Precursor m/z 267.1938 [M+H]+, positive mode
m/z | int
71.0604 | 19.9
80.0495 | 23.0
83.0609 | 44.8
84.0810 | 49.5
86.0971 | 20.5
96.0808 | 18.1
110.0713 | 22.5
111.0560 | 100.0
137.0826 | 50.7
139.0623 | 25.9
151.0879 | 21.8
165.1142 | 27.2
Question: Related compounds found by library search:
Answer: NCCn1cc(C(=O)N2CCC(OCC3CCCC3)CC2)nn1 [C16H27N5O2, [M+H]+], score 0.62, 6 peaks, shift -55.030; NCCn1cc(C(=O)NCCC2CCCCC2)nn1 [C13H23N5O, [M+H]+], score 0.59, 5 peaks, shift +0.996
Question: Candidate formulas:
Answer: C12H22N6O (+3.8 ppm), C16H26O3 (-6.3 ppm), C11H26N2O5 (+8.8 ppm); 10 CHNOPSFCl formulas within 10 ppm
Question: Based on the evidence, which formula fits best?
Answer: C12H22N6O
Question: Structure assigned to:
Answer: 1-(2-aminoethyl)-N-[2-cyclopropyl-2-(dimethylamino)ethyl]-1H-1,2,3-triazole-4-carboxamide
Question: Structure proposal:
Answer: CN(C)C(CNC(=O)c1cn(CCN)nn1)C1CC1
Question: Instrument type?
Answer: Bruker timsTOF Pro 2
Question: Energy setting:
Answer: 40 eV
Question: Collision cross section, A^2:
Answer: 167.2
